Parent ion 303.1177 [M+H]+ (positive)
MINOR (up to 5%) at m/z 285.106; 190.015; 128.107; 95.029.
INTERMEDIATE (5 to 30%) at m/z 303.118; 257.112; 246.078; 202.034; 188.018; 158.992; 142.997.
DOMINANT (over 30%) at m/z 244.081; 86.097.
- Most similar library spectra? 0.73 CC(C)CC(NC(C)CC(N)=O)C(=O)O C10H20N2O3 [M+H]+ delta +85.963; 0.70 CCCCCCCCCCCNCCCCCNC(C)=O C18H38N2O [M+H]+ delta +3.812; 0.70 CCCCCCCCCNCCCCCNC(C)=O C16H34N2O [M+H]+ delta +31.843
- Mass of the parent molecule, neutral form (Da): 302.1100
- Based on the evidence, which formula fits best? C13H19FN2O3S
- Are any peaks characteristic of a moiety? 86.097 = leucine/isoleucine immonium
- Which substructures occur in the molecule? amide; sulfonamide; benzene ring; aryl fluoride
- Predicted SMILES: CNC(=O)C(CC(C)C)NS(=O)(=O)c1ccc(F)cc1
- Which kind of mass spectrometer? Bruker timsTOF Pro 2
- Energy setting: 20 eV
- CCS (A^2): 165.2
